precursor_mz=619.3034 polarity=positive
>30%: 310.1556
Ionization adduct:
[2M+H]+
Computed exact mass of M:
309.1477
What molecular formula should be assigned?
C18H19N3O2
MS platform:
Bruker timsTOF Pro 2
Collision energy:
40 eV
CCS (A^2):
235.7
